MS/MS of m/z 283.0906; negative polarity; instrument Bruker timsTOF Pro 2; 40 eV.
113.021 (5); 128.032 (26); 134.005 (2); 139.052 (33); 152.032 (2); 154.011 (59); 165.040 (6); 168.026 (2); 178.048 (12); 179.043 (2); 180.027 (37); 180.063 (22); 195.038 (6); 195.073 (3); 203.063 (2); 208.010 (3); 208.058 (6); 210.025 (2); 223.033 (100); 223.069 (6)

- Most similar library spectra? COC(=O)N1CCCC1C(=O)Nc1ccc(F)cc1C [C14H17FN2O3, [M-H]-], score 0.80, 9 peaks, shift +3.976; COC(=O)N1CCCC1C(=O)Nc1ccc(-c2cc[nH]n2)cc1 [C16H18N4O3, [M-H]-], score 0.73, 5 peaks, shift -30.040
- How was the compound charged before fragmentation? [M-H]-
- Calc. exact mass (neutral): 284.0972
- Candidate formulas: C13H14F2N2O3 (+2.2 ppm), C11H19F2O4P (-3.6 ppm), C16H13FN2O2 (+6.2 ppm), C13H14F6 (-7.4 ppm), C8H17FN4O4S (+8.5 ppm); 30 CHNOPSFCl formulas within 10 ppm
- Provide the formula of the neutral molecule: C13H14F2N2O3
- Main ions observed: 223.069 C11H9F2N2O-; 223.033 C10H5F2N2O2-; 180.063 C10H8F2N-; 180.027 C9H4F2NO-; 178.048 C10H6F2N-; 165.040 C9H5F2N-; 154.011 C7H2F2NO-; 128.032 C6H4F2N-
- How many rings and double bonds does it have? 7
- Molecular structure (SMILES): COC(=O)N1CCCC1C(=O)Nc1ccc(F)c(F)c1
